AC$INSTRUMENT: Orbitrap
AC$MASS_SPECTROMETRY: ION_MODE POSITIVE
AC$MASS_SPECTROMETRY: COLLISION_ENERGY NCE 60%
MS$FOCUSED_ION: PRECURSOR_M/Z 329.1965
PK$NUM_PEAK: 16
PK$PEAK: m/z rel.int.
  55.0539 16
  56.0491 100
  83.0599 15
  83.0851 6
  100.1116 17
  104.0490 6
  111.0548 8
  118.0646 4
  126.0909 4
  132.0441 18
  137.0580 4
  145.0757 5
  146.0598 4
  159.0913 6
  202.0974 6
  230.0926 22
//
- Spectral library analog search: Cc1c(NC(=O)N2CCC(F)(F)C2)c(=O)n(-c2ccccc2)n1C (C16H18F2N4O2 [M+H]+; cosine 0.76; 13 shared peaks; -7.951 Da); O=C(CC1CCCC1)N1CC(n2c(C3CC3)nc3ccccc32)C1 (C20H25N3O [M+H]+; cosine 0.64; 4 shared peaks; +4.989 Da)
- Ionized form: [M+H]+
- Elemental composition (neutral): C18H24N4O2
- Which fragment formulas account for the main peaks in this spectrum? 230.0926 C12H12N3O2+; 100.1116 C6H14N+; 56.0491 C3H6N+
- Which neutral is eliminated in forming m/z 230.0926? C6H13N
- Molecular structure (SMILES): Cc1c(NC(=O)N2CCC(C)CC2)c(=O)n(-c2ccccc2)n1C
